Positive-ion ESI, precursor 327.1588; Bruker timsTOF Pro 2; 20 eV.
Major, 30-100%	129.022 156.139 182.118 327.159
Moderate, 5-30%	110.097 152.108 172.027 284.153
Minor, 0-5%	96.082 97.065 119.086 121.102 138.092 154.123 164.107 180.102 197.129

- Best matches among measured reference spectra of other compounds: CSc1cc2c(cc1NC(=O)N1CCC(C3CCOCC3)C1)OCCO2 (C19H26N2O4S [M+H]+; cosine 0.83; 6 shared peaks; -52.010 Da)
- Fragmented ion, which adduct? [M+H]+
- Exact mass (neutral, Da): 326.1510
- Suggest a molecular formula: C15H23ClN4O2
- Fragmentation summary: 182.118 C10H16NO2+, 172.027 C6H7ClN3O+, 156.139 C9H18NO+, 152.108 C9H14NO+, 129.022 C5H6ClN2+
- Structure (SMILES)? Cn1cc(Cl)c(CNC(=O)N2CCCC3(CCOCC3)C2)n1
- What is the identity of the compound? N-[(4-chloro-1-methyl-1H-pyrazol-3-yl)methyl]-9-oxa-2-azaspiro[5.5]undecane-2-carboxamide
